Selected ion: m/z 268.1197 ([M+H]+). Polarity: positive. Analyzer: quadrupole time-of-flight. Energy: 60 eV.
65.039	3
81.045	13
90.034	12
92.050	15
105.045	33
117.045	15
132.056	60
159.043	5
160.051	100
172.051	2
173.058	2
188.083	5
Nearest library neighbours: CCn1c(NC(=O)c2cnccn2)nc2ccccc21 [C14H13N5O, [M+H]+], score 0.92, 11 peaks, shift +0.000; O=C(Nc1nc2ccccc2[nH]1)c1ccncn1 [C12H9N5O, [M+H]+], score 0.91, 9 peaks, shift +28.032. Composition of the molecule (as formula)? C14H13N5O. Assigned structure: n1(CC)c(NC(=O)c2ccncn2)nc2ccccc21.
